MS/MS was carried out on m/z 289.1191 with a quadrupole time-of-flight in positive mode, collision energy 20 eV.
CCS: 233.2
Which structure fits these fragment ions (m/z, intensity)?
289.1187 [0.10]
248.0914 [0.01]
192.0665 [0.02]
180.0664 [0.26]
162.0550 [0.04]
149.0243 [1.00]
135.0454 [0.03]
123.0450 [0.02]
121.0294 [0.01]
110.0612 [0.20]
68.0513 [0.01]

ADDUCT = [M+H]+
CANDIDATE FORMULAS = C12H17FN2O5 (-1.1 ppm), C15H16N2O4 (+2.8 ppm), C16H17FN2S (+7.6 ppm), C8H13FN8O3 (+8.2 ppm), C14H19F2O2P (+9.5 ppm); 38 CHNOPSFCl formulas within 10 ppm
FORMULA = C15H16N2O4
GROUPS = amide, benzene ring
SMILES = Cc1noc(C)c1CN(C)C(=O)c1ccc2c(c1)OCO2
